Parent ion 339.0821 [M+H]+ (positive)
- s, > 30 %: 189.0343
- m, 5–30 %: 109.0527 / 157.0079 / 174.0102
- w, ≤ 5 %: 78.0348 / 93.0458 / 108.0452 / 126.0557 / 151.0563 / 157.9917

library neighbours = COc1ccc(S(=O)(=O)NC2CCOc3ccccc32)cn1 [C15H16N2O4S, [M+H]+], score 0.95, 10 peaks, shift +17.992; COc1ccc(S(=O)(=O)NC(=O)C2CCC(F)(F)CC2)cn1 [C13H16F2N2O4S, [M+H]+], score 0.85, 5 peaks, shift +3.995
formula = C15H15FN2O4S
precursor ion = C15H16FN2O4S+
fragments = 109.0527 C6H7NO+
smiles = COc1ccc(S(=O)(=O)NC2CCOc3ccc(F)cc32)cn1
instrument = Bruker timsTOF Pro 2
collision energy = 40 eV
ccs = 167.2
